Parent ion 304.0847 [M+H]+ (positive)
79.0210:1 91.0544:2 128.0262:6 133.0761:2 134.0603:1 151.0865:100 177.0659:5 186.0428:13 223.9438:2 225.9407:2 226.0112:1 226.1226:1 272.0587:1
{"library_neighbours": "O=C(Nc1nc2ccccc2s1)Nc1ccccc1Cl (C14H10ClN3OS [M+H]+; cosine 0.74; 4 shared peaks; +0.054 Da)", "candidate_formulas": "C15H14ClN3O2 (-0.1 ppm), C14H14N3O3P (+0.5 ppm), C12H18Cl2F3N (+1.9 ppm), C11H12F3N5S (+2.9 ppm), C13H18FNO2S2 (+3.7 ppm); 22 CHNOPSFCl formulas within 5 ppm", "formula": "C15H14ClN3O2", "fragments": "186.0428 C7H9ClN3O+; 177.0659 C9H9N2O2+; 151.0865 C8H11N2O+; 128.0262 C6H7ClN+", "diagnostic_ions": "91.0544 = benzyl/tropylium", "groups": "amide; urea; benzene ring; aryl chloride", "smiles": "O=C(Cc1ccccc1)NNC(=O)Nc1cccc(Cl)c1", "instrument": "Orbitrap ID-X", "collision_energy": "NCE 15"}
